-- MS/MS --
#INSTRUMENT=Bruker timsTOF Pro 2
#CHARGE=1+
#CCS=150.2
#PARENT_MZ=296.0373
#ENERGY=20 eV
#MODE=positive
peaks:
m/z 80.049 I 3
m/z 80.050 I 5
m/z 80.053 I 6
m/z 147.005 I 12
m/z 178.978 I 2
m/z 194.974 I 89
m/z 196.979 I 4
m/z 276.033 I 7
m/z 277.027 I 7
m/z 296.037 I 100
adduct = [M+H-H2O]+
candidate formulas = C11H11F4NO3S (+3.2 ppm), C8H10ClF2N5O4 (+5.3 ppm), C9H16NO7PS (+6.6 ppm); 66 CHNOPSFCl formulas within 10 ppm
formula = C11H11F4NO3S
smiles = O=S(=O)(c1cc(F)c(F)cc1F)N1CC(F)CC1CO
